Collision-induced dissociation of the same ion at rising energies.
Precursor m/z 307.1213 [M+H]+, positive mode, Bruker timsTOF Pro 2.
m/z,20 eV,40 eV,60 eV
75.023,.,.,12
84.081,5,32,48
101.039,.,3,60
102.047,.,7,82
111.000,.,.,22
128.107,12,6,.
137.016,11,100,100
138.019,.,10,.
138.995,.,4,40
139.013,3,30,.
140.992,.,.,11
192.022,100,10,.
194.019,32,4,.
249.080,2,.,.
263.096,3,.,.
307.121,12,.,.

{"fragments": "192.022 C10H7ClNO+, 128.107 C7H14NO+, 111.000 C6H4Cl+, 84.081 C5H10N+, 75.023 C6H3+", "formula": "C16H19ClN2O2", "smiles": "OCCCN(Cc1ncc(-c2ccc(Cl)cc2)o1)C1CC1", "name": "3-({[5-(4-chlorophenyl)-1,3-oxazol-2-yl]methyl}(cyclopropyl)amino)propan-1-ol"}
